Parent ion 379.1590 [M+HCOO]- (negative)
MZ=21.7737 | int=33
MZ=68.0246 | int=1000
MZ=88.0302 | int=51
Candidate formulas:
C17H20F2N4O (+0.8 ppm), C16H25ClF2N2O (-4.6 ppm), C14H26F4O2S (+5.5 ppm), C15H28ClN2O2P (+9.3 ppm); 41 CHNOPSFCl formulas within 10 ppm
Formula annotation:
C17H20F2N4O
MS2 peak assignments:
68.0246 C2H2N3-
What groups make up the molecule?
amide; benzene ring; aryl fluoride
Compound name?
N-{[1-(2,6-difluorophenyl)cyclopentyl]methyl}-3-(1H-1,2,3-triazol-1-yl)propanamide
Structure, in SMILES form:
O=C(CCn1ccnn1)NCC1(c2c(F)cccc2F)CCCC1
Instrument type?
Bruker timsTOF Pro 2
Collision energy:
20 eV
CCS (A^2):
194.5
